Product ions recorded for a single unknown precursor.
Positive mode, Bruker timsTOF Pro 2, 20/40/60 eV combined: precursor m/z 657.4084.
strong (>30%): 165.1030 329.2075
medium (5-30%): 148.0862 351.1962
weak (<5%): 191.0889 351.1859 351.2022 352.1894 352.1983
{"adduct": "[2M+H]+", "precursor_ion": "C34H49N12O2+", "fragments": "329.2075 C17H25N6O+; 165.1030 C9H13N2O+; 148.0862 C8H10N3+", "formula": "C17H24N6O", "groups": "amide; pyrrolidine; pyrazole", "smiles": "Cc1c(C(=O)N2CCCC2c2ccc(N)nn2)cnn1CC(C)C"}
